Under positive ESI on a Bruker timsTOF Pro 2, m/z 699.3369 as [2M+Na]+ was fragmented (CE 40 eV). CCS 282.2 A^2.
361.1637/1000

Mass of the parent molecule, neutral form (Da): 338.1743. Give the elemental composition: C19H22N4O2. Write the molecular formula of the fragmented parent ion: C38H44N8NaO4+.
